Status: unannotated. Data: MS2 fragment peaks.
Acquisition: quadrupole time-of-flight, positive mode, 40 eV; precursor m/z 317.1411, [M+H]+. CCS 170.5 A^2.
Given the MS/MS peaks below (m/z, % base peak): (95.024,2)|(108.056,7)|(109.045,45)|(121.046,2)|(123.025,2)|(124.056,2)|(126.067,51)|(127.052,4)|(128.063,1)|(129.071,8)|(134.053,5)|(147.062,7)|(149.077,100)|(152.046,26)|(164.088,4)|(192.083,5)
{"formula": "C16H17FN4O2", "smiles": "COc1nccc(NC(=O)N2CCCC2c2ccc(F)cc2)n1", "name": "2-(4-fluorophenyl)-N-(2-methoxypyrimidin-4-yl)pyrrolidine-1-carboxamide"}
